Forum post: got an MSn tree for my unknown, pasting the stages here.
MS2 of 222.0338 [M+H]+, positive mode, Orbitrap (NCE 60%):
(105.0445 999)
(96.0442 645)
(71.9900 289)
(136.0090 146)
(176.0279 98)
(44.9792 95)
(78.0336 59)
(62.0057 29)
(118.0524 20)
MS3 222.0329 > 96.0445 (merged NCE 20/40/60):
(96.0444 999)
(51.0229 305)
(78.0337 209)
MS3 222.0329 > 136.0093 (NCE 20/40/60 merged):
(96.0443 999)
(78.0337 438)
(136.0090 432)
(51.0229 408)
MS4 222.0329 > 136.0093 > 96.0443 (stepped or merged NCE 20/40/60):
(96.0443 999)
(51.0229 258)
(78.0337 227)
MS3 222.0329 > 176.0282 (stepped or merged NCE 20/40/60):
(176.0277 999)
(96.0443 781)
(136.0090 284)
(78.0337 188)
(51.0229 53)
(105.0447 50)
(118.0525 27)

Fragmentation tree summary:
C9H8N3O2S+ -(CH2O2)-> C8H6N3S+
Question: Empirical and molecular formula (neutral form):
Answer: C9H7N3O2S
Question: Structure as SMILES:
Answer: O=C(O)c1csc(Nc2ccccn2)n1
